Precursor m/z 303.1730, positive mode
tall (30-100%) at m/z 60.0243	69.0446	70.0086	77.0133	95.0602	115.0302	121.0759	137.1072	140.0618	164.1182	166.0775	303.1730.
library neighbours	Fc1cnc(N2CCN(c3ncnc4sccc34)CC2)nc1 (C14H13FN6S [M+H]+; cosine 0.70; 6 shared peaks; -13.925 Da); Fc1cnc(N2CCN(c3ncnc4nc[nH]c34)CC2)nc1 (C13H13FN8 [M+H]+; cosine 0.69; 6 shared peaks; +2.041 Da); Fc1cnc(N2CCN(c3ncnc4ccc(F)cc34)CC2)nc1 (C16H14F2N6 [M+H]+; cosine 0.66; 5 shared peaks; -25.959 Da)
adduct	[M+H]+
formula	C15H19FN6
fragments	166.0775 C8H9FN3+; 164.1182 C9H14N3+; 140.0618 C6H7FN3+; 121.0759 C7H9N2+; 77.0133 C4HN2+
rdbe	9
smiles	CC(C)c1nccc(N2CCN(c3ncc(F)cn3)CC2)n1
instrument	Orbitrap ID-X, MSn scans merged into one pseudo-MS2
collision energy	NCE 20/40/60 merged
